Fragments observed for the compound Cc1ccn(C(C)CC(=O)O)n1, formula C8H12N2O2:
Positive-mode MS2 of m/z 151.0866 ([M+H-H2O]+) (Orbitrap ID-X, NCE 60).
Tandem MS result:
41.0384 [0.80] (C3H5+)
42.0337 [0.15]
56.0493 [0.08]
66.0335 [0.08] (C4H4N+)
68.0492 [0.08]
69.0331 [1.00] (C4H5O+)
83.0600 [0.53] (C4H7N2+)
109.0756 [0.29] (C6H9N2+)
